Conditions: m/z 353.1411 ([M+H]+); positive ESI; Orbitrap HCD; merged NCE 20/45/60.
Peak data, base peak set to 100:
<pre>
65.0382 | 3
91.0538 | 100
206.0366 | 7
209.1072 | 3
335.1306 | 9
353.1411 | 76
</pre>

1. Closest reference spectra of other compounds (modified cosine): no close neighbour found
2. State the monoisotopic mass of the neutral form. 352.1342
3. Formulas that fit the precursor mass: C13H22ClF5N2O (-0.7 ppm), C21H21ClN2O (-1.2 ppm), C15H22F2O7 (+1.3 ppm), C8H20ClF3N8O2 (-3.3 ppm); 38 CHNOPSFCl formulas within 5 ppm
4. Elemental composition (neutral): C21H21ClN2O
5. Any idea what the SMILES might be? OC1(c2cc3ccccc3nc2Cl)CCN(Cc2ccccc2)CC1
